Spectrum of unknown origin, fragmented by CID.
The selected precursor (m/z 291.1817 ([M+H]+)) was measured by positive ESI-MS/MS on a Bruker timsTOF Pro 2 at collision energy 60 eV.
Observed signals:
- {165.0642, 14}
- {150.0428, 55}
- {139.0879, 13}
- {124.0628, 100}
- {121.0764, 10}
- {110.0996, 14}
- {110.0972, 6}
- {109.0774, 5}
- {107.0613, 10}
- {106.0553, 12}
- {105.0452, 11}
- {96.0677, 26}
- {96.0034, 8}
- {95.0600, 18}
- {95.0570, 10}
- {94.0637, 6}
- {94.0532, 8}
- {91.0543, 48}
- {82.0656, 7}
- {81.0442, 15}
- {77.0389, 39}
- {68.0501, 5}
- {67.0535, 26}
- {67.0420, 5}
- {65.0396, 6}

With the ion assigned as [M+H]+, the free molecule has mass 291.1817 - 1.0073 = 290.1744.
At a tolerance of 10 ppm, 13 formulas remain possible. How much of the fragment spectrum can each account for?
C15H22N4O2 +0.5 ppm, 89%
C8H22N10S -1.9 ppm, 86%
C8H19FN10O +5.8 ppm, 75%
C13H21F3N4 +8.9 ppm, 64%
C11H18N10 +9.8 ppm, 78%
Result: C15H22N4O2 explains the most MS/MS signal at +0.5 ppm, RDBE 7.
The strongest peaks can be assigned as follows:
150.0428 C7H6N2O2+, loss of C8H17N2
124.0628 C6H8N2O+, loss of C9H15N2O
91.0543 C7H7+, loss of C8H16N4O2
77.0389 C6H5+, loss of C9H18N4O2
67.0535 C5H7+, loss of C10H16N4O2
We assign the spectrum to 3-{8-azabicyclo[3.2.1]octan-3-yl}-1-(2-methoxy-5-methylpyridin-3-yl)urea, formula C15H22N4O2, SMILES COc1ncc(C)cc1NC(=O)NC1CC2CCC(C1)N2.
